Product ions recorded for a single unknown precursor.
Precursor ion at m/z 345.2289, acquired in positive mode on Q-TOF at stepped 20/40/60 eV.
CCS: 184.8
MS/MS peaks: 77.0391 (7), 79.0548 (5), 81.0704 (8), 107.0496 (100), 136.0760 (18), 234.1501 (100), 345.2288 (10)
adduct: [M+H]+
formula: C19H28N4O2
smiles: c1(CN(Cc2nnc(CC)n2C)C2CCC(O)CC2)cccc(O)c1
